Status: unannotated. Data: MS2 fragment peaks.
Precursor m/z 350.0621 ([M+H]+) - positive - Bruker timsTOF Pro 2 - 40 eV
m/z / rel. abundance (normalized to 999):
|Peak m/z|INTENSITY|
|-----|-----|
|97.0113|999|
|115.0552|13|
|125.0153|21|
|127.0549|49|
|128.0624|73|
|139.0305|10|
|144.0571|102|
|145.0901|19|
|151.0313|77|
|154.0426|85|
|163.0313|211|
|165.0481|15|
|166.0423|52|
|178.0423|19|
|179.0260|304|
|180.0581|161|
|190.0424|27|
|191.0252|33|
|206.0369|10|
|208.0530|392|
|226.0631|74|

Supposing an [M+H]+ ion, M works out to 350.0621 - 1.0073 = 349.0548 Da.
Only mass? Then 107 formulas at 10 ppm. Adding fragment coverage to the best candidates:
C10H16ClN7OS2 +0.6 ppm, 100%
C11H11F3N5O3P -1.0 ppm, 100%
C9H16N7O2PS2 +1.1 ppm, 100%
C12H13F2N3O5S +1.2 ppm, 100%
C17H16ClNO3S +2.5 ppm, 100%
C17H16ClNO3S or C10H16ClN7OS2? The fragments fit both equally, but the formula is C17H16ClNO3S (+2.5 ppm, RDBE 10).
Proposed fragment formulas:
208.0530 C11H11ClNO+, loss of C6H6O2S
180.0581 C10H11ClN+, loss of C7H6O3S
179.0260 C10H8ClO+, loss of C7H9NO2S
163.0313 C10H8Cl+, loss of C7H9NO3S
154.0426 C8H9ClN+, loss of C9H8O3S
151.0313 C9H8Cl+, loss of C8H9NO3S
97.0113 C5H5S+, loss of C12H12ClNO3
Annotation: O=C(O)C1CN(C(=O)Cc2ccsc2)CC1c1ccc(Cl)cc1, C17H16ClNO3S
